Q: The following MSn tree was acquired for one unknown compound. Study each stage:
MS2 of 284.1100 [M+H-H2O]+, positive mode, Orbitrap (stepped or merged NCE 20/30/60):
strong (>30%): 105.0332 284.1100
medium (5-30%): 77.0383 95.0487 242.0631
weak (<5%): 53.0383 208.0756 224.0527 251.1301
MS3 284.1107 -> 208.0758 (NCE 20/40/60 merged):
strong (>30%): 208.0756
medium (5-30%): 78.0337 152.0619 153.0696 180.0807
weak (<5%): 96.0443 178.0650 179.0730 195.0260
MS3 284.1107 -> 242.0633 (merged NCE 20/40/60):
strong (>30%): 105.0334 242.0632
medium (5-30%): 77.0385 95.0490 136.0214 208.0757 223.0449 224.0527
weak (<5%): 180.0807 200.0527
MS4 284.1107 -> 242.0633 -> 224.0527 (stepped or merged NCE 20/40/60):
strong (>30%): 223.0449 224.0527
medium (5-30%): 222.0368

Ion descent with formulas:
C17H18NOS+ -(C3H6)-> C14H12NOS+ -(H2O)-> C14H10NS+
Which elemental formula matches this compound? C17H19NO2S
Suggested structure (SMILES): CC(C)n1cccc(C(O)CC(=O)c2ccccc2)c1=S
